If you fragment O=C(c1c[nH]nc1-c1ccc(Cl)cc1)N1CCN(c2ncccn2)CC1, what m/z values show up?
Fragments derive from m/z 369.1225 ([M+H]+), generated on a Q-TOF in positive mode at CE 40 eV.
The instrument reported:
[122.0718,72] [C6H8N3+]
[148.0875,3] [C8H10N3+]
[150.0114,3]
[165.1141,45] [C8H13N4+]
[178.0057,11]
[205.0169,100] [C10H6ClN2O+]
